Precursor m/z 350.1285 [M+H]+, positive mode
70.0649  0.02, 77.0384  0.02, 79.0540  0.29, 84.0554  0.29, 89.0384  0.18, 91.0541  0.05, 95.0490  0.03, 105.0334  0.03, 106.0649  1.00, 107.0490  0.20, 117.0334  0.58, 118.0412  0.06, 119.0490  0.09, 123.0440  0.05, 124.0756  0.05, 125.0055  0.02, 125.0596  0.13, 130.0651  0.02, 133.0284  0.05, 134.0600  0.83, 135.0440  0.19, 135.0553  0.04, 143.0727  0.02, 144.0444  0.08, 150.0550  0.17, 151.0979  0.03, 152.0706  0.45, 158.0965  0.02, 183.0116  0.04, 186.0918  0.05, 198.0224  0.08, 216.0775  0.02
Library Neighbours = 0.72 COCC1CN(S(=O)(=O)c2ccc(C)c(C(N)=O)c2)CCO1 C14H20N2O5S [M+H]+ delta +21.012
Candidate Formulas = C10H22F2N3O6P (-0.6 ppm), C15H19N5O3S (+1.0 ppm), C10H26Cl2N5O2P (+3.2 ppm); 41 CHNOPSFCl formulas within 5 ppm
Formula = C15H19N5O3S
Fragments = 134.0600 C8H8NO+; 117.0334 C8H5O+; 106.0649 C7H8N+; 89.0384 C7H5+; 84.0554 C3H6N3+
Groups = amide, sulfonamide, benzene ring, pyrrolidine
Smiles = Cc1ccc(S(=O)(=O)N2CCCC2c2nncn2C)cc1C(N)=O
Instrument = Orbitrap ID-X
Collision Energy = NCE 60
